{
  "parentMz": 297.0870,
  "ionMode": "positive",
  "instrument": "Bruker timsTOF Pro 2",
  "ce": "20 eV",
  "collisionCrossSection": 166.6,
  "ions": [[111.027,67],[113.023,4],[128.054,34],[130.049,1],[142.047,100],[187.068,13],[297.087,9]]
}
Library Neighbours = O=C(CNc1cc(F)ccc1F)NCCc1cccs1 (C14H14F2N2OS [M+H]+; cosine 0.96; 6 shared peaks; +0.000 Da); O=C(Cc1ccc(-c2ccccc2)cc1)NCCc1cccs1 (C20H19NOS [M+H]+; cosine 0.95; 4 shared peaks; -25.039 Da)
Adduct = [M+H]+
Formula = C14H14F2N2OS
Rdbe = 8
Smiles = O=C(CNc1cc(F)cc(F)c1)NCCc1cccs1
